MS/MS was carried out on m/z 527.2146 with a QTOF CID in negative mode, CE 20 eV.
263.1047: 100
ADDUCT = [2M-H]-
FORMULA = C13H16N2O4
FRAGMENTS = 263.1047 C13H15N2O4-
